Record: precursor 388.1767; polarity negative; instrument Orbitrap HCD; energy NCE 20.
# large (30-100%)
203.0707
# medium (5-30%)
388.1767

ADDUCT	[M-H]-
FORMULA	C21H27NO6
FRAGMENTS	203.0707 C12H11O3-
GROUPS	carboxylic acid, amide, benzene ring
SMILES	Cc1c(C)c2ccc(OC(C)C(=O)NC(CC(C)C)C(=O)O)c(C)c2oc1=O
